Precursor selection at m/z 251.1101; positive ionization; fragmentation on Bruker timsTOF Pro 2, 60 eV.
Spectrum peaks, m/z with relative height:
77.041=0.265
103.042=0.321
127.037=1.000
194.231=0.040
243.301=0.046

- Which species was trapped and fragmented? [M+H]+
- What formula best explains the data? C12H12F2N4
- Predicted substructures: secondary amine, benzene ring, aryl fluoride
- Inferred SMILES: Fc1cccc(Cc2nnc3n2CCNC3)c1F
